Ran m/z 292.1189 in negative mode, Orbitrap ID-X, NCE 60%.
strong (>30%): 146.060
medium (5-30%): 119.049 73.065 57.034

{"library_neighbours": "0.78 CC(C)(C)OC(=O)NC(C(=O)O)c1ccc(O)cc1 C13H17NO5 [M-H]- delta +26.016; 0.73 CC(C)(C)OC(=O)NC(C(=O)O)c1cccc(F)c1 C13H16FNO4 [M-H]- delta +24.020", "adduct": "[M-H]-", "formula": "C15H19NO5", "groups": "carboxylic acid, phenol, carbamate, benzene ring", "smiles": "CC(C)(C)OC(=O)N1CCc2cc(O)ccc2C1C(=O)O"}
